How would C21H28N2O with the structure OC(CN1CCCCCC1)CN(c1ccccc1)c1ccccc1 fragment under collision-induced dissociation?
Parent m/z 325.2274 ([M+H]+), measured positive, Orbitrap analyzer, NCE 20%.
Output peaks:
[112.1121,14] [156.1382,72] [182.0966,7] [208.1122,5] [226.1228,5] [325.2273,100]
